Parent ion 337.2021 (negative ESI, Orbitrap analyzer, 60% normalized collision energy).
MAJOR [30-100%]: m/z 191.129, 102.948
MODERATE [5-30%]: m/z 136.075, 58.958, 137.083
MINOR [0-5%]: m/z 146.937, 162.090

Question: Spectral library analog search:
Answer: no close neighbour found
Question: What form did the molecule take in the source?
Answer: [M-H]-
Question: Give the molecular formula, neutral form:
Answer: C20H26N4O
Question: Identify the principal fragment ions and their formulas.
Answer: 191.129 C10H15N4-; 162.090 C8H10N4-; 137.083 C6H9N4-; 136.075 C6H8N4-
Question: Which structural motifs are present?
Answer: amide, benzene ring, pyrrolidine, pyrimidine
Question: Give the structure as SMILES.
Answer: Cc1nc(N2CCCC2)nc(C)c1NC(=O)CCCc1ccccc1
